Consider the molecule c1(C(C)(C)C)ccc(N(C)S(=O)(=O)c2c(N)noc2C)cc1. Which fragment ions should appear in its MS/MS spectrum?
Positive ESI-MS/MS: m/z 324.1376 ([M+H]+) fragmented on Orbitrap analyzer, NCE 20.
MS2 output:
<peaks>
mz[132.0808]=7
mz[148.1114]=9 [C10H14N+]
mz[162.1268]=9 [C11H16N+]
mz[163.1350]=37 [C11H17N+]
mz[164.1429]=10 [C11H18N+]
mz[217.1568]=9
mz[231.1490]=19
mz[324.1375]=100 [C15H22N3O3S+]
</peaks>
